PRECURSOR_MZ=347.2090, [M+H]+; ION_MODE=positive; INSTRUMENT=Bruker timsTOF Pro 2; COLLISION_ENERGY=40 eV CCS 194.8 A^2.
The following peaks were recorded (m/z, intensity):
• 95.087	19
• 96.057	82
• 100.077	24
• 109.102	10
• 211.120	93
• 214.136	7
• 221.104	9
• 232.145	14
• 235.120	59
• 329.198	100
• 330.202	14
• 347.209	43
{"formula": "C18H26N4O3", "smiles": "C1C2CCC(C2)C1CC(=O)Nc1ccn(CC(=O)N2CCOCC2)n1"}
